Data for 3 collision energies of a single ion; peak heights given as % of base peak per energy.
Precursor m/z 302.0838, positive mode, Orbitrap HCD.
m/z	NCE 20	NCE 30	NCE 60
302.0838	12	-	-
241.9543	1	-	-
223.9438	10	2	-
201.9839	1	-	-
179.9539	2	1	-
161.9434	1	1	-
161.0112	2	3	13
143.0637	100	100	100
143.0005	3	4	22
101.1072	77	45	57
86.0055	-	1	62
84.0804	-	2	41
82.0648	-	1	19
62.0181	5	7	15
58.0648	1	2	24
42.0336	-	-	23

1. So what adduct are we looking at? [M+H]+
2. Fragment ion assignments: 143.0637 C6H11N2S+, 143.0005 C5H4ClN2O+, 101.1072 C5H13N2+, 86.0055 C3H4NS+, 84.0804 C5H10N+, 82.0648 C5H8N+, 58.0648 C3H8N+, 42.0336 C2H4N+
3. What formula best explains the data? C11H16ClN5OS
4. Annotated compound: 4-chloro-1-methyl-N-[(4-methyl-1-piperazinyl)carbothioyl]-1H-pyrazole-3-carboxamide
5. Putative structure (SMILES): CN1CCN(C(=S)NC(=O)c2nn(C)cc2Cl)CC1
